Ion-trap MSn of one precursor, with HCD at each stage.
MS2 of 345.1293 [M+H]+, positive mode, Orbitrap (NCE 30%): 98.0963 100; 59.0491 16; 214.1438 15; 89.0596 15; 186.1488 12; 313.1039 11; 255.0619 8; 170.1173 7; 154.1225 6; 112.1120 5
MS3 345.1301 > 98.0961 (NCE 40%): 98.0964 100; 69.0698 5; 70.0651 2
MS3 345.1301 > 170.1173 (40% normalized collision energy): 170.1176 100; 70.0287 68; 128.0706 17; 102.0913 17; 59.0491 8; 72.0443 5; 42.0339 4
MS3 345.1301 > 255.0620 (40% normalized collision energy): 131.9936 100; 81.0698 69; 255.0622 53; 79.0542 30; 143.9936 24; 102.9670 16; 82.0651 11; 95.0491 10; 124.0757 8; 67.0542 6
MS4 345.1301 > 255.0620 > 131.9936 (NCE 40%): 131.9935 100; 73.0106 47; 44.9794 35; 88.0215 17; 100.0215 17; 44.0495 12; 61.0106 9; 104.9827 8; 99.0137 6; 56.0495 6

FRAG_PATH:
C15H25N2O3S2+ -(C9H13NO3S2)-> C6H12N+
C15H25N2O3S2+ -(C6H9NOS2)-> C9H16NO2+
C15H25N2O3S2+ -(C4H10O2)-> C11H15N2OS2+ -(C7H9NO)-> C4H6NS2+
{"formula": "C15H24N2O3S2", "smiles": "c1sc(SCC2CCN(C(=O)C(COC)OC)CC2)nc1C"}
